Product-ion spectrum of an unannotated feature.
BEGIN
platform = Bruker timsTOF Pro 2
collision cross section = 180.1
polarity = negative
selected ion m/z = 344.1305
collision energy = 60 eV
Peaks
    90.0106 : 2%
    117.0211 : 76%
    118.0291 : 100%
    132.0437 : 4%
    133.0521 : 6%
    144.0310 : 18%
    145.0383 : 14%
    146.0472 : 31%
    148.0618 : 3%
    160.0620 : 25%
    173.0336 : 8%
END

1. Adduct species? [M-H]-
2. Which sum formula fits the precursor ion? C15H18N7OS-
3. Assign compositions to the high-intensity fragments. 173.0336 C7H3N5O-; 160.0620 C7H6N5-; 146.0472 C6H4N5-; 144.0310 C6H2N5-; 133.0521 C6H5N4-; 117.0211 C5HN4-
4. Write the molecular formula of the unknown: C15H19N7OS
5. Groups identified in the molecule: amide; aniline nitrogen; imidazole; thiazole; pyrimidine
6. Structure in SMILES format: CCc1nc(CN(C)C(=O)CN(C)c2ncnc3nc[nH]c23)cs1
